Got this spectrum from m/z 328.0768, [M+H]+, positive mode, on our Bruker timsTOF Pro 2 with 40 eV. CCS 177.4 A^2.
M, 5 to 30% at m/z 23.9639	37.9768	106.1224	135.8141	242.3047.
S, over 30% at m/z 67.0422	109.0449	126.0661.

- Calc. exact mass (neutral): 327.0689
- State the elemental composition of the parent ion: C13H15FN3O4S+
- Assign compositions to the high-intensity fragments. 126.0661 C5H8N3O+, 109.0449 C7H6F+
- Give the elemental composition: C13H14FN3O4S
- Candidate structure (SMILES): COC(=O)Cn1cc(NS(=O)(=O)c2cc(C)cc(F)c2)cn1
